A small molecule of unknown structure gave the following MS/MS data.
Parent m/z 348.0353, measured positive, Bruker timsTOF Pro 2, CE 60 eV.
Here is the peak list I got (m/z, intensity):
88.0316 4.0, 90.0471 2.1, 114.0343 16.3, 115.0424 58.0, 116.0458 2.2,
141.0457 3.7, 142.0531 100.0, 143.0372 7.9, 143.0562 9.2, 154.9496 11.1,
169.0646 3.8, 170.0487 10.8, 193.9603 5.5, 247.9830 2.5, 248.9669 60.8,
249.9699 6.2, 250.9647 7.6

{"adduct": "[M+H]+", "formula": "C15H14BrN3O2", "smiles": "O=C(c1ccn(-c2cccc(Br)c2)n1)N1CCC12COC2"}
